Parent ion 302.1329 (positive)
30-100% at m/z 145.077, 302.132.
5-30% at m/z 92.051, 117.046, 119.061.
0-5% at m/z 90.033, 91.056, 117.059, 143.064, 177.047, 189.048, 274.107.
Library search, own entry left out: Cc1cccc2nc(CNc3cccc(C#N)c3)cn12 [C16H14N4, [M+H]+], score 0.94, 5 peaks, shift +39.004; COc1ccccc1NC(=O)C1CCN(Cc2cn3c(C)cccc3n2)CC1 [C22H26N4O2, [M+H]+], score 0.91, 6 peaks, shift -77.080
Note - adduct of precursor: [M+H-H2O]+
Give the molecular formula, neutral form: C16H21N3O2S
Which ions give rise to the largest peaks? 145.077 C9H9N2+, 119.061 C7H7N2+, 92.051 C6H6N+
Present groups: amide; pyridine; imidazole
Output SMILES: C(c1cn2c(C)cccc2n1)S(=O)CC(=O)N(CC)C1CC1
Which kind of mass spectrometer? Bruker timsTOF Pro 2
Energy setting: stepped 20/40/60 eV
Collision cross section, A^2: 165.8
